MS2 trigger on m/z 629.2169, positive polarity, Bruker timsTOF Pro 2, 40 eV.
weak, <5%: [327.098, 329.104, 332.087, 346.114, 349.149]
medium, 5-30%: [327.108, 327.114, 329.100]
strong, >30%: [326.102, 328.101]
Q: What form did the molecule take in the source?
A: [2M+Na]+
Q: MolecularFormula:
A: C16H18ClN3O
Q: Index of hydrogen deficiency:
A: 9
